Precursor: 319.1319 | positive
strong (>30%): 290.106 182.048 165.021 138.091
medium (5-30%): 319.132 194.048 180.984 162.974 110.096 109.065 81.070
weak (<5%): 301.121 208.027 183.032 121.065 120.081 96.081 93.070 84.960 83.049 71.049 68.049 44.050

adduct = [M+H]+
formula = C16H19ClN4O
smiles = O=C(NCc1cn2cc(Cl)ccc2n1)C1CC12CCNCC2
instrument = Orbitrap ID-X
collision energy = NCE 30%
